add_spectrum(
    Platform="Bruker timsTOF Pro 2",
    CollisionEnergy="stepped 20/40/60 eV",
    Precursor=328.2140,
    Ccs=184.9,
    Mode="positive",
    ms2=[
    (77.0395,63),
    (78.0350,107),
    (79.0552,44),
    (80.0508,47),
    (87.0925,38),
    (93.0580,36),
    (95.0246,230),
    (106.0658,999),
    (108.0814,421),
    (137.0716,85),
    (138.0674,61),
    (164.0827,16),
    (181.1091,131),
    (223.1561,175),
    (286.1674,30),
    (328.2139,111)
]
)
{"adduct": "[M+H]+", "formula": "C18H25N5O", "smiles": "CC(c1cccnc1)N1CCN(C(=O)c2ccnn2C(C)C)CC1"}
